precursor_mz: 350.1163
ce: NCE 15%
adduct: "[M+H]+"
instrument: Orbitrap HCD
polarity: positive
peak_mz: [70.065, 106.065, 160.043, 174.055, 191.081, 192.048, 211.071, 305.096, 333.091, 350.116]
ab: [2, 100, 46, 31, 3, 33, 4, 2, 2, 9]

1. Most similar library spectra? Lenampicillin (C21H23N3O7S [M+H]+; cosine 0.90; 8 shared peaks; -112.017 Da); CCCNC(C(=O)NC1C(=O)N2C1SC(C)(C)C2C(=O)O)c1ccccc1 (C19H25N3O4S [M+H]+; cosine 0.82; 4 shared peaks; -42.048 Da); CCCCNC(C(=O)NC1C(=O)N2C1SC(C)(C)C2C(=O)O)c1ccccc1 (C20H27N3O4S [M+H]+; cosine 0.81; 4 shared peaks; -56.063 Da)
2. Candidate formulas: C19H16ClN5 (-1.1 ppm), C16H19N3O4S (-1.7 ppm), C16H16FN3O5 (+4.7 ppm); 42 CHNOPSFCl formulas within 5 ppm
3. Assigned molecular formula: C16H19N3O4S
4. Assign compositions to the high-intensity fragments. 211.071 C9H11N2O4+; 192.048 C10H10NOS+; 174.055 C10H8NO2+; 160.043 C6H10NO2S+; 106.065 C7H8N+
5. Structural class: Lactams / Beta lactams
6. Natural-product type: Amino acids and Peptides; β-lactams
7. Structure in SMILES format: CC1(C)SC2C(NC(=O)C(N)c3ccccc3)C(=O)N2C1C(=O)O
8. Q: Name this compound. Ampicillin
9. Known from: Streptomyces niveus, Streptomyces koyangensis, Streptomyces hygroscopicus, among others
